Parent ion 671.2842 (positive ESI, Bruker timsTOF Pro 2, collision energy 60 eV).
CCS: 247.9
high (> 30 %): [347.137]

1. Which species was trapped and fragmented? [2M+Na]+
2. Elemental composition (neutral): C19H20N2O3
